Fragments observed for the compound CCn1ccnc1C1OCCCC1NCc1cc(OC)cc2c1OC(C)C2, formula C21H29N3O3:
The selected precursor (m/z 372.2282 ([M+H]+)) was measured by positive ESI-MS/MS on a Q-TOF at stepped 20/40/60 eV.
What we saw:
91.0544 [152]
115.0545 [48]
117.0703 [120]
119.0859 [171]
121.0652 [62]
134.0730 [89]
144.0572 [28]
149.0965 [334]
159.0807 [30]
162.0679 [70]
177.0916 [999]
372.2290 [547]
